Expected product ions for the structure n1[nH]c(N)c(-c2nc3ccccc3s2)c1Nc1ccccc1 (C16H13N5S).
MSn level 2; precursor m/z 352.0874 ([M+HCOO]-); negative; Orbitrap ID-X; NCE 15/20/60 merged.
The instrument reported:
92.0499 14 C6H6N-
117.0452 9
134.0063 6 C7H4NS-
158.0063 6
251.0641 6
306.0818 100 C16H12N5S-
